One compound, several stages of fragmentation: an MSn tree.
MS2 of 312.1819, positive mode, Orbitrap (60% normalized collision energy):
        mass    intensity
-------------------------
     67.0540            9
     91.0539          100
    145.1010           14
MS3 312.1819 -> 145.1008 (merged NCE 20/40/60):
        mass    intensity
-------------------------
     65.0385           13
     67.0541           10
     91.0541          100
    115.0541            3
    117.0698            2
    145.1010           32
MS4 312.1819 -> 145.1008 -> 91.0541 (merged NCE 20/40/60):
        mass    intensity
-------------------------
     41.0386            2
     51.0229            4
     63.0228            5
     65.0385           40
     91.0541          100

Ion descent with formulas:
C17H22N5O+ -(C6H9N5O)-> C11H13+ -(C4H6)-> C7H7+
Q: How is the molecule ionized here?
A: [M+H]+
Q: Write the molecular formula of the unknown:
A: C17H21N5O
Q: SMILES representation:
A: O=C(N1CCC(c2nn[nH]n2)C1)C1(c2ccccc2)CCCC1
